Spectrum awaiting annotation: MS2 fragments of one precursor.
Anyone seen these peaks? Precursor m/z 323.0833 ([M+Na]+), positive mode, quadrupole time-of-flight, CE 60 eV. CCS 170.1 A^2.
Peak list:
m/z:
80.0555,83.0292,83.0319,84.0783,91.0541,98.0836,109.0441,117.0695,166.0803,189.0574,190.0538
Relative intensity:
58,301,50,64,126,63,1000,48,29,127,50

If [M+Na]+ is correct, the neutral compound is 323.0833 - 22.9892 = 300.0941 Da.
46 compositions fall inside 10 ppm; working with C13H17FN2O3S (-1.0 ppm; RDBE 6).
Consistent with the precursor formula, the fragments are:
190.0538 C7H12NO3S+, loss of C6H5FNNa
109.0441 C7H6F+, loss of C6H11N2NaO3S; fluorobenzyl
98.0836 C5H10N2+, loss of C8H7FNaO3S
91.0541 C7H7+, loss of C6H10FN2NaO3S; benzyl/tropylium
Fragment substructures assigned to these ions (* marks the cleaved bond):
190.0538 *CS(=O)(=O)N1CCCC(C(*)=O)C1
109.0441 *Cc1ccc(F)cc1
91.0541 *Cc1ccc(*)cc1
Best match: 1-[(4-fluorophenyl)methanesulfonyl]piperidine-3-carboxamide (C13H17FN2O3S), SMILES NC(=O)C1CCCN(S(=O)(=O)Cc2ccc(F)cc2)C1
